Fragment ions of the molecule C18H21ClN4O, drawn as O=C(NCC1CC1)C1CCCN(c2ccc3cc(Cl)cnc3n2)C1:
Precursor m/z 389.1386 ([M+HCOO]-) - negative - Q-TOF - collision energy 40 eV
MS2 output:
* 246.074:14
* 246.081:100
* 260.060:16
* 343.126:8
* 343.136:38
* 344.132:8
Ion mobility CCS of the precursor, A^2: 209.0
